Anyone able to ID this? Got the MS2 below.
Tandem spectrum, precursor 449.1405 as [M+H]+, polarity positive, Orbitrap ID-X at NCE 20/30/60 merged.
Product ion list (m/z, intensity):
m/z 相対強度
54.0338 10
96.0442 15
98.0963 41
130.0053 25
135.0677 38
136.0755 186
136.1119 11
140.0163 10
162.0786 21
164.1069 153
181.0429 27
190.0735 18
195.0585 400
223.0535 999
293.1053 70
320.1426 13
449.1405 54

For [M+H]+ the neutral molecule weighs 449.1405 - 1.0073 = 448.1332.
Elemental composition C21H25ClN4O3S (-0.8 ppm, RDBE 11), picked from 148 formulas within 5 ppm.
Fragment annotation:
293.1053 C15H18ClN2O2+, loss of C6H8N2OS
223.0535 C10H11N2O2S+, loss of C11H15ClN2O
195.0585 C9H11N2OS+, loss of C12H15ClN2O2
164.1069 C10H14NO+, loss of C11H12ClN3O2S
136.0755 C8H10NO+, loss of C13H16ClN3O2S
98.0963 C6H12N+, loss of C15H14ClN3O3S
Correct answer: Cc1nc2n(c(=O)c1C)C(CC(=O)N1CCC(COc3ccncc3Cl)CC1)CS2 with formula C21H25ClN4O3S
